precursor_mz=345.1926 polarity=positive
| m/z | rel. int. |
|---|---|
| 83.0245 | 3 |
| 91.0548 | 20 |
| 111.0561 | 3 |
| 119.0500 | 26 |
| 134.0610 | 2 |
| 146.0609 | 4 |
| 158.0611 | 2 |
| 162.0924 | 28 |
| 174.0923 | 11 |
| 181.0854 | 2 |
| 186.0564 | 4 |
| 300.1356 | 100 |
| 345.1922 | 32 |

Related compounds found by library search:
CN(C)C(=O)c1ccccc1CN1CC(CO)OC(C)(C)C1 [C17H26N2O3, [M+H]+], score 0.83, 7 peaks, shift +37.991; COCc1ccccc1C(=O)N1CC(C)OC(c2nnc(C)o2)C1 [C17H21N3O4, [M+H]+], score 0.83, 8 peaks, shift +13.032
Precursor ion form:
[M+H]+
Formula:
C18H24N4O3
Q: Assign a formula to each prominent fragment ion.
300.1356 C16H18N3O3+, 174.0923 C11H12NO+, 162.0924 C10H12NO+, 146.0609 C9H8NO+, 119.0500 C8H7O+, 91.0548 C7H7+
Which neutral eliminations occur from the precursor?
C2H7N (dimethylamine or ethylamine) to 300.1356
Notable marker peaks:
91.0548 = benzyl/tropylium
Write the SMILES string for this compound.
Cc1noc(C2CN(Cc3ccccc3C(=O)N(C)C)CC(C)O2)n1
Substance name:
N,N-dimethyl-2-{[(2R,6R)-2-methyl-6-(3-methyl-1,2,4-oxadiazol-5-yl)morpholin-4-yl]methyl}benzamide
MS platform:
Bruker timsTOF Pro 2
Which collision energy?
stepped 20/40/60 eV
Collision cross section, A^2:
186.5
